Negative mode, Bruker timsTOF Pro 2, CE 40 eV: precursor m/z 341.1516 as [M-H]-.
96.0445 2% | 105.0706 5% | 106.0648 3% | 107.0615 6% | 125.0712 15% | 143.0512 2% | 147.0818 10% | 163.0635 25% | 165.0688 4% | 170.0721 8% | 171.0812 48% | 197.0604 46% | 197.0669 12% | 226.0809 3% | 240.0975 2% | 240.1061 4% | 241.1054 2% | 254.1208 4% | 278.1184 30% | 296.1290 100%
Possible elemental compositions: C12H22N8O2S (+0.7 ppm), C19H22N2O4 (+2.7 ppm), C15H24FN4O2P (-9.4 ppm); 57 CHNOPSFCl formulas within 10 ppm. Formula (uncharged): C19H22N2O4. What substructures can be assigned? amide, alcohol, benzene ring, piperidine, furan. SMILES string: CCc1ccc(-c2ccc(C(=O)N3CCCC(O)(C(N)=O)C3)o2)cc1.
